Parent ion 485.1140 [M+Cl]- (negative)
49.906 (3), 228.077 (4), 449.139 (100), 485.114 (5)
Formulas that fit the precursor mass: C19H24Cl2N8O (-0.9 ppm), C12H23ClF4N10S (-1.5 ppm), C18H30ClF3O5S (-1.9 ppm), C24H23ClN4O3 (-2.8 ppm), C11H20F5N10O2P (+3.9 ppm); 136 CHNOPSFCl formulas within 5 ppm
Neutral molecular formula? C24H23ClN4O3
Elemental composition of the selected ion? C24H23Cl2N4O3-
Candidate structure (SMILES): c1nc2cc(OC)c(OC)cc2c(N2CCC(C(=O)Nc3cccc(Cl)c3)CC2)c1C#N
Compound: N-(3-CHLOROPHENYL)-1-(3-CYANO-6,7-DIMETHOXYQUINOLIN-4-YL)PIPERIDINE-4-CARBOXAMIDE
Which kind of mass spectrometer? Orbitrap ID-X
Which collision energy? NCE 20%
